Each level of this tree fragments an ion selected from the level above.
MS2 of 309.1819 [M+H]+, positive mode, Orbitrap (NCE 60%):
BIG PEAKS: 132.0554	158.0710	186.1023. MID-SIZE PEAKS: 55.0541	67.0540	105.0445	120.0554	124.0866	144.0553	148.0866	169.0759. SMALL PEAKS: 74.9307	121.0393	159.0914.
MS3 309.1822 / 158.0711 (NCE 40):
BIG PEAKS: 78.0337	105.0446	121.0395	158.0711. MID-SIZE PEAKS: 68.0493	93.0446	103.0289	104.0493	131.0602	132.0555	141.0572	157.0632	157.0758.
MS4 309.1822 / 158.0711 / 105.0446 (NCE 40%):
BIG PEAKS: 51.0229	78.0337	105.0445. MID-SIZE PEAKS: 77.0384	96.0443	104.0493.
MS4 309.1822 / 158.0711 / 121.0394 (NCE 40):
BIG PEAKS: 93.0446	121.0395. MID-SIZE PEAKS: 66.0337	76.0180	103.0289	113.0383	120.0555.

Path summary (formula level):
C17H21N6+, minus C8H13N3 gives C9H8N3+, minus C3H3N gives C6H5N2+
FORMULA	C17H20N6
SMILES	Cc1cnc(N(C)C2CCCN(c3ncccc3C#N)C2)nc1
